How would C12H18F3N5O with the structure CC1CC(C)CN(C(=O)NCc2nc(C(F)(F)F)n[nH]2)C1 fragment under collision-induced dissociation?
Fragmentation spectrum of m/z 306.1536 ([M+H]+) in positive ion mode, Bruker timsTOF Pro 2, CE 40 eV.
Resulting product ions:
140.108 100 C8H14NO+
97.101 75 C7H13+
112.112 55 C7H14N+
98.098 38
114.128 19 C7H16N+
69.070 15 C5H9+
83.049 14 C5H7O+
84.081 14 C5H10N+
95.086 9 C7H11+
150.027 8 C4H3F3N3+
83.086 7 C6H11+
98.061 4 C5H8NO+
84.044 3 C4H6NO+
67.055 3 C5H7+
CCS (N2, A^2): 167.9
